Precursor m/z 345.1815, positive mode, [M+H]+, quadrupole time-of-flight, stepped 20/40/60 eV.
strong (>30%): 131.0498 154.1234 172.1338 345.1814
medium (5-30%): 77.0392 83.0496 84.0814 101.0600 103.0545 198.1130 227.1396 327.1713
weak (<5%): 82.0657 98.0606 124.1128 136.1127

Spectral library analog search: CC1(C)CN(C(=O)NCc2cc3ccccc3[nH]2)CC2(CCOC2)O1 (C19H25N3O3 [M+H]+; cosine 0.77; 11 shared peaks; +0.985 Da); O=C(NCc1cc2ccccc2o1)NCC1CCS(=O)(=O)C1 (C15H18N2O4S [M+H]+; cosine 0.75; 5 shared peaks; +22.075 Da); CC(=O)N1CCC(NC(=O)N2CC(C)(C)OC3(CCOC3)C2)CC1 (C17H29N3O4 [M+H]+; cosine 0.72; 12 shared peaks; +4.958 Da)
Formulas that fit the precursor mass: C12H24N8O2S (-0.2 ppm), C19H24N2O4 (+1.8 ppm), C9H25FN8O3S (-3.5 ppm), C14H30FO6P (-6.3 ppm), C9H28N8O2S2 (-10.0 ppm); 52 CHNOPSFCl formulas within 10 ppm
Identify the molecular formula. C19H24N2O4
Can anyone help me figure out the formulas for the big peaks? 172.1338 C9H18NO2+; 154.1234 C9H16NO+; 131.0498 C9H7O+
Class-specific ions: 77.0392 = phenyl
What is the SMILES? CC1(C)CN(C(=O)NCc2coc3ccccc23)CC2(CCOC2)O1
